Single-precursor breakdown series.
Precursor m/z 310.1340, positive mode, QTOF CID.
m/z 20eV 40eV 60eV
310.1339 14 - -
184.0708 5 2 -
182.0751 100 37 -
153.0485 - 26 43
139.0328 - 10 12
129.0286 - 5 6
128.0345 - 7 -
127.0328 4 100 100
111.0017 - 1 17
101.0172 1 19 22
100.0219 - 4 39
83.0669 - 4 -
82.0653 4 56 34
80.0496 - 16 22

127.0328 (C5H7N2S+) becomes the base peak at high energy, while 182.0751 (C8H12N3S+) holds that role at low energy.
{"adduct": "[M+H]+", "fragments": "182.0751 C8H12N3S+; 153.0485 C7H9N2S+; 139.0328 C6H7N2S+; 127.0328 C5H7N2S+; 111.0017 C4H3N2S+; 101.0172 C3H5N2S+; 82.0653 C5H8N+; 80.0496 C5H6N+", "formula": "C13H19N5O2S", "smiles": "C(Cc1noc(CN2CCN(c3nccs3)CC2)n1)OC"}
